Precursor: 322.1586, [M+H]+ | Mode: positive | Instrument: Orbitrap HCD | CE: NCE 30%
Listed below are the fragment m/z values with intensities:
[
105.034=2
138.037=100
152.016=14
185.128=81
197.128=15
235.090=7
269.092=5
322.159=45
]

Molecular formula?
C16H23N3O2S
State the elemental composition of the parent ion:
C16H24N3O2S+
Tentative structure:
O=C(C1CN(Cc2nc3c(s2)CCC3)CCO1)N1CCCC1
